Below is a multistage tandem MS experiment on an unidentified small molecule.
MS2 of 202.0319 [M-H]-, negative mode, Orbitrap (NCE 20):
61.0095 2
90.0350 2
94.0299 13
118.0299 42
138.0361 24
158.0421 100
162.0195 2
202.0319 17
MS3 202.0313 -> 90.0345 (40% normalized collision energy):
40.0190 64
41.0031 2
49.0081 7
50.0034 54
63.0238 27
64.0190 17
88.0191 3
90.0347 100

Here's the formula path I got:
C8H6F2NO3- -(C2H2F2O3)-> C6H4N-
formula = C8H7F2NO3
smiles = O=C(O)c1ccn(CC(F)F)c(=O)c1
